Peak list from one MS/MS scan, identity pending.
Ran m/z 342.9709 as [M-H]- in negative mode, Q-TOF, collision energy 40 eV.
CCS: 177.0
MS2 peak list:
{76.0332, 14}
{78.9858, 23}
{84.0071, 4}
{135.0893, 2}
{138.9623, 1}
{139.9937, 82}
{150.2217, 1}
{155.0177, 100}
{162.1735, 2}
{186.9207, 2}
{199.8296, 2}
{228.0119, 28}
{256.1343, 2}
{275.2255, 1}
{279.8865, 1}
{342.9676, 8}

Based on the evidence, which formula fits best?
C13H10Cl2N2O3S
Structural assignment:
CS(=O)(=O)c1ccc(C(=O)Nc2ncc(Cl)cc2Cl)cc1
